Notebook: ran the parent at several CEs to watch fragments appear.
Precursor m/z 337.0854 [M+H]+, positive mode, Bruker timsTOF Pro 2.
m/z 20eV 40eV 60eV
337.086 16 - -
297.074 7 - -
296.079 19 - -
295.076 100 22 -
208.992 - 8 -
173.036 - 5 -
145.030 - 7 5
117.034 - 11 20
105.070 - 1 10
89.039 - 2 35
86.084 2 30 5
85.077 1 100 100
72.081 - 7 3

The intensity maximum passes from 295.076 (C13H15N2O4S+) at low energy to 85.077 (C4H9N2+) at high energy.
fragments	295.076 C13H15N2O4S+, 117.034 C8H5O+, 86.084 C4H10N2+, 85.077 C4H9N2+
formula	C15H16N2O5S
smiles	C1CN(S(=O)(=O)c2ccc3oc(=O)ccc3c2)CCN1C(C)=O
